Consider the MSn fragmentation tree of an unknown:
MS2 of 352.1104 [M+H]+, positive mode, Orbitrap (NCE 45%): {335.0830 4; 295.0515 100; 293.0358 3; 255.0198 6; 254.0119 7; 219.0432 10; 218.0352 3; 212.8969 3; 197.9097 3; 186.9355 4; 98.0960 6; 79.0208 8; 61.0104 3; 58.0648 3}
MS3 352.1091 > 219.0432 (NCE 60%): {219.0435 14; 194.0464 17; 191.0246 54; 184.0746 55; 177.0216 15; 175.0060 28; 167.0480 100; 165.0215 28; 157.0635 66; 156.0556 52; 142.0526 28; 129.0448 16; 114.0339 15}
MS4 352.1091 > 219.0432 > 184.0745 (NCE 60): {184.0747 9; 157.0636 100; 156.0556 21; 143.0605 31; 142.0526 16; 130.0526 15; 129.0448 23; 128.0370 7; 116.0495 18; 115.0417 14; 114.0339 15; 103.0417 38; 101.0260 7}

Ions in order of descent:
C16H20Cl2N5+ -(C6H12ClN)-> C10H8ClN4+ -(Cl)-> C10H8N4+
{"formula": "C16H19Cl2N5", "class": "Pyrimidines and pyrimidine derivatives", "smiles": "CC1CN(c2ncc(-c3cccc(Cl)c3Cl)c(N)n2)CC(C)N1"}
